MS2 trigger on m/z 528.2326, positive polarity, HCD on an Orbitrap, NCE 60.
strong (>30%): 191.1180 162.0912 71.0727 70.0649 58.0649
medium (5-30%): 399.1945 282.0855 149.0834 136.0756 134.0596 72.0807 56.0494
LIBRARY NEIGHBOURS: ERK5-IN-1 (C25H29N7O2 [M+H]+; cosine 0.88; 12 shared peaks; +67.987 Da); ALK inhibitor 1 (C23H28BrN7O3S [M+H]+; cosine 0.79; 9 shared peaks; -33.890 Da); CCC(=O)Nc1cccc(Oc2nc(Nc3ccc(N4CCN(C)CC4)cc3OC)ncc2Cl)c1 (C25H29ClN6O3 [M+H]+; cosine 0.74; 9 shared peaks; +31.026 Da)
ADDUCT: [M+H]+
NEUTRAL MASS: 527.2257
FORMULA: C26H28F3N7O2
PRECURSOR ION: C26H29F3N7O2+
FRAGMENTS: 191.1180 C11H15N2O+; 162.0912 C10H12NO+; 71.0727 C4H9N+; 70.0649 C4H8N+; 58.0649 C3H8N+
SMILES: COc1cc(N2CCN(C)CC2)ccc1Nc1ncc2c(n1)N(C)c1ccccc1C(=O)N2CC(F)(F)F
NAME: DCLK1-IN-1
